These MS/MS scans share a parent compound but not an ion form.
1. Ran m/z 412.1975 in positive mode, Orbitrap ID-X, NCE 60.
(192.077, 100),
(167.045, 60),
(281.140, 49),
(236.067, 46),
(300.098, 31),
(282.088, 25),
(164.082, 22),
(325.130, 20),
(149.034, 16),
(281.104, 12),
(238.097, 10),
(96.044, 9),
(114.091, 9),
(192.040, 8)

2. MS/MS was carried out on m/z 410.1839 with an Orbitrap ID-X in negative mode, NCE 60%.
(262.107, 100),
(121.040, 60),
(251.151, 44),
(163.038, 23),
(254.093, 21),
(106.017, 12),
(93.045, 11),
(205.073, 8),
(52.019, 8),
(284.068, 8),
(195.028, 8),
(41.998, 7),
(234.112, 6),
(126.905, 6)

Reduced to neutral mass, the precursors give 411.1902 from 412.1975 as [M+H]+; 411.1912 from 410.1839 as [M-H]-.
FORMULA: C21H25N5O4
FRAGMENTS: from the [M+H]+ precursor, 325.130 C17H17N4O3+; 282.088 C15H12N3O3+; 281.140 C16H17N4O+; 281.104 C15H13N4O2+; 149.034 C7H5N2O2+
SMILES: Cc1ccc(-n2c(=O)[nH]c3c(C(=O)NCCN4CCOCC4)cn(C)c3c2=O)cc1
